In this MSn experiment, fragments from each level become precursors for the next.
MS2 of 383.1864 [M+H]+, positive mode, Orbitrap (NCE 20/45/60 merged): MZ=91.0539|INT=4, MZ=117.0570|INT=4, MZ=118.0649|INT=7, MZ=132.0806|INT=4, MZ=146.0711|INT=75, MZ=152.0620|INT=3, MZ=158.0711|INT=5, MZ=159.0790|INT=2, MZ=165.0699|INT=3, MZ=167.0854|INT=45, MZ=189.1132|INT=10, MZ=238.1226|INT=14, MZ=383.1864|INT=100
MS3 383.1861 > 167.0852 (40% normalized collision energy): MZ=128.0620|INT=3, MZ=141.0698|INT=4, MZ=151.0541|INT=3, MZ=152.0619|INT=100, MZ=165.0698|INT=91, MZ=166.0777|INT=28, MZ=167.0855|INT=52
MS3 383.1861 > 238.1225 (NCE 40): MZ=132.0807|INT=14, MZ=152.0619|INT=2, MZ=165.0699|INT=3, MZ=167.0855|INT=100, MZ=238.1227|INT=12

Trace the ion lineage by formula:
C24H23N4O+ -(C11H12N4O)-> C13H11+
C24H23N4O+ -(C8H7N3)-> C16H16NO+
1. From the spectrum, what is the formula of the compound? C24H22N4O
2. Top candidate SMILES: O=C(NCCn1cc(-c2cccnc2)cn1)C(c1ccccc1)c1ccccc1
